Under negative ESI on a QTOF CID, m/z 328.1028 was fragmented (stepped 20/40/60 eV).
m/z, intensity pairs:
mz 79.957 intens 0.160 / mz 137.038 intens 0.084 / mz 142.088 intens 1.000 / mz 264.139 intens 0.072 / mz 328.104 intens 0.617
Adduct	[M-H]-
Formula	C15H20FNO4S
Name	2-{1-[(3-fluoro-4-methylphenyl)methanesulfonyl]piperidin-3-yl}acetic acid
Smiles	OC(=O)CC1CCCN(S(=O)(=O)Cc2ccc(C)c(F)c2)C1
